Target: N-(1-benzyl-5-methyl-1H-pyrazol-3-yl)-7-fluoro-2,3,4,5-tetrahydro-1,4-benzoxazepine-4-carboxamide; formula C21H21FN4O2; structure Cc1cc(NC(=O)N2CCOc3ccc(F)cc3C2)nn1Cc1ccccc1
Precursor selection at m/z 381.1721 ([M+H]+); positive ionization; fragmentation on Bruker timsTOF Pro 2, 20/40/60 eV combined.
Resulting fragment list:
BEGIN PEAKS
{381.1732, 100} "C21H22FN4O2+"
{91.0549, 95}
{214.0984, 30}
{168.0828, 19} "C9H11FNO+"
{257.1408, 9}
{151.0563, 5} "C9H8FO+"
{123.0612, 4} "C8H8F+"
{125.0404, 4} "C7H6FO+"
END PEAKS
Collision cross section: 191.3
